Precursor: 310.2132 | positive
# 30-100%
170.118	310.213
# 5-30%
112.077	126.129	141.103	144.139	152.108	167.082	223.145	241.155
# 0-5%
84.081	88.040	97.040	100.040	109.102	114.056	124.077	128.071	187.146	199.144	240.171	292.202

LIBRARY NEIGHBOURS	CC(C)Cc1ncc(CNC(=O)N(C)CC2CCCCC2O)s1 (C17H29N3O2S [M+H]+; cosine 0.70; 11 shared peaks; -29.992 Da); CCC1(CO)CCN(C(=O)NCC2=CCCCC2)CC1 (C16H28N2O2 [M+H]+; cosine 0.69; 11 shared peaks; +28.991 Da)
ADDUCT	[M+H]+
CANDIDATE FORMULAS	C9H27N9OS (0.0 ppm), C16H27N3O3 (+2.2 ppm), C15H32ClNO3 (-3.7 ppm), C16H27F4N (-6.6 ppm), C13H31N3O3S (-8.7 ppm); 14 CHNOPSFCl formulas within 10 ppm
FORMULA	C16H27N3O3
NAME	5-hydroxy-3,3-dimethyl-N-[(2-propyl-1,3-oxazol-5-yl)methyl]azepane-1-carboxamide
SMILES	CCCc1ncc(CNC(=O)N2CCC(O)CC(C)(C)C2)o1
INSTRUMENT	Bruker timsTOF Pro 2
COLLISION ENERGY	20 eV
CCS	181.1
